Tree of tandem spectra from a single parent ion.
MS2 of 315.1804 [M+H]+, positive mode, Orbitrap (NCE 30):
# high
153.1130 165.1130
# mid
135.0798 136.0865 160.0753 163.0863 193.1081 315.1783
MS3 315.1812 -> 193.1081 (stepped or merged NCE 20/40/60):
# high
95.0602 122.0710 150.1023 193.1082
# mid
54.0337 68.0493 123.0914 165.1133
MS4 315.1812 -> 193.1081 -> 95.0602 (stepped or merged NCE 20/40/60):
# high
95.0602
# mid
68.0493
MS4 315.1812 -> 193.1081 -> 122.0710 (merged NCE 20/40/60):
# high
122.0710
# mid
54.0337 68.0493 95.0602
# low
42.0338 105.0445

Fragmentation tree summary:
C17H23N4O2+ -(C8H10O)-> C9H13N4O+ -(C4H6N2O)-> C5H7N2+
C17H23N4O2+ -(C8H10O)-> C9H13N4O+ -(C3H5NO)-> C6H8N3+
Identify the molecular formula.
C17H22N4O2
Compound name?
2-(3,5-dimethylphenoxy)-N'-[(E)-(1-ethyl-5-methyl-1H-pyrazol-4-yl)methylidene]acetohydrazide
Structure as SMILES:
CCn1ncc(C=NNC(=O)COc2cc(C)cc(C)c2)c1C
